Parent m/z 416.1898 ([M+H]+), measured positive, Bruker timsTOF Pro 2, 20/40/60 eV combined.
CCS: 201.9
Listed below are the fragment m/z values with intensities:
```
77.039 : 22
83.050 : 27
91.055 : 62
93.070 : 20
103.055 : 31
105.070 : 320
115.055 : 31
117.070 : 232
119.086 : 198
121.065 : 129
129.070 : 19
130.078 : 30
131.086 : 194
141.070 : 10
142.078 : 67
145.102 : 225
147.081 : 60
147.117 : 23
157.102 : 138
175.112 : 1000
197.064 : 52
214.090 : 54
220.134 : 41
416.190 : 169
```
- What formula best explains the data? C23H29NO4S
- SMILES: O=C(NC(C)c1ccc(S(=O)(=O)CC)cc1)C1(c2ccc(C)cc2)CCOCC1
